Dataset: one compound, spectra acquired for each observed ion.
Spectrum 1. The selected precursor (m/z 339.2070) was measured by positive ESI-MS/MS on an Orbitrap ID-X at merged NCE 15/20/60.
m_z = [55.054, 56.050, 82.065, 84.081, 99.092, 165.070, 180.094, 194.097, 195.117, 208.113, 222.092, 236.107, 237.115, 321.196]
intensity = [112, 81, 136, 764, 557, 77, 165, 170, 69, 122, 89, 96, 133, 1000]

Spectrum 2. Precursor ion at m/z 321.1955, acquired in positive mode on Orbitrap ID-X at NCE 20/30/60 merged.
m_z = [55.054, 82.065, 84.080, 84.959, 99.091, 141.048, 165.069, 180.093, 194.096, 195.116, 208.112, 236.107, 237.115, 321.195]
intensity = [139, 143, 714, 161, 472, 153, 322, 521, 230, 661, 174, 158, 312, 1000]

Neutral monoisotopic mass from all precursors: 338.1997 from 339.2070 as [M+H]+; 338.1988 from 321.1955 as [M+H-H2O]+.
Deduce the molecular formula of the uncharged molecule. C21H26N2O2
Formula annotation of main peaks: from the [M+H]+ precursor, 321.196 C21H25N2O+, 194.097 C14H12N+, 180.094 C14H12+, 99.092 C5H11N2+, 84.081 C5H10N+
Compound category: Diphenylmethanes
Top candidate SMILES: Cc1cccc(C(O)(C(=O)NN2CCCCC2)c2cccc(C)c2)c1
